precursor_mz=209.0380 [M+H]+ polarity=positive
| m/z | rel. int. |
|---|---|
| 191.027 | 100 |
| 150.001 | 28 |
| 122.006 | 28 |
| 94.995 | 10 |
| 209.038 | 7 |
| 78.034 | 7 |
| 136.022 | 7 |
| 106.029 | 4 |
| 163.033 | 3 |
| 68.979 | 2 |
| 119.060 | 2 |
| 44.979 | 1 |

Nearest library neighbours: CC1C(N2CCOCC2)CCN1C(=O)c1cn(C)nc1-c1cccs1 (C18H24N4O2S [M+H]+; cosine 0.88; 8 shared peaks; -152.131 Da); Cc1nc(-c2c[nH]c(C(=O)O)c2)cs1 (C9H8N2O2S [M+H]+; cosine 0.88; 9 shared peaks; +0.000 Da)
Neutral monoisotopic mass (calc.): 208.0306
Candidate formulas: C9H8N2O2S (+0.4 ppm), C7H2F2N6 (-0.9 ppm), C9H5F5 (-2.0 ppm), C8H10ClFO3 (+2.3 ppm), C7H10FO4P (+3.1 ppm)
Give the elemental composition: C9H8N2O2S
Precursor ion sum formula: C9H9N2O2S+
Top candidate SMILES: Cc1nc(-c2c[nH]cc2C(=O)O)cs1
Instrument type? Orbitrap ID-X
Which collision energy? stepped or merged NCE 20/30/60
